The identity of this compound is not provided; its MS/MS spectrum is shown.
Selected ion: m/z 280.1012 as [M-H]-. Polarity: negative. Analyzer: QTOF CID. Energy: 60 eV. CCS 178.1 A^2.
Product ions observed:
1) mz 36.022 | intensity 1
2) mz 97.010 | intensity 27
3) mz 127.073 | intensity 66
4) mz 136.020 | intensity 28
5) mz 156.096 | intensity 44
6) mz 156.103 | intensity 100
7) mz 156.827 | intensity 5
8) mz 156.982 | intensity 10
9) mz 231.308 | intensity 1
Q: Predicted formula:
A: C14H19NO3S
Q: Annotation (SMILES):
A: O=C(Cc1ccsc1)NCC1(C(=O)O)CCCCC1
